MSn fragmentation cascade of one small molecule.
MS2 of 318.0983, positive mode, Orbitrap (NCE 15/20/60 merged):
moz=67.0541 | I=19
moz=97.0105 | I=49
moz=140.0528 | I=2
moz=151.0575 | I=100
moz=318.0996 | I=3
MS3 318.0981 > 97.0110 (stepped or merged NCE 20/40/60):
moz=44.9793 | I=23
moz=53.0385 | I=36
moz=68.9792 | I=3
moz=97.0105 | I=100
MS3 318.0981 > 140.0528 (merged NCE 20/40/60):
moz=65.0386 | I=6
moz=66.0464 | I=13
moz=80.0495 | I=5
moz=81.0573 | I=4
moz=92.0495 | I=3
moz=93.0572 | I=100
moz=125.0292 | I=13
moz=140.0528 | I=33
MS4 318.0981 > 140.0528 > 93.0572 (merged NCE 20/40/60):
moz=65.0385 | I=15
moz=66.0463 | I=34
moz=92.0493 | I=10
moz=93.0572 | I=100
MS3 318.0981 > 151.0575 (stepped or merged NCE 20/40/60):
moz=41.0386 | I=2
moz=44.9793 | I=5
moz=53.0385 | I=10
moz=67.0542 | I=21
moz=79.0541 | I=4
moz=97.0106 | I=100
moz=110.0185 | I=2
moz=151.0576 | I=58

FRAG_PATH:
C17H20NOS2+ -(C12H15NOS)-> C5H5S+
C17H20NOS2+ -(C10H10OS)-> C7H10NS+ -(CH3S)-> C6H7N+
C17H20NOS2+ -(C8H9NOS)-> C9H11S+
Adduct: [M+H]+
Formula: C17H19NOS2
Smiles: CSc1ccccc1NC(=O)C1(c2cccs2)CCCC1
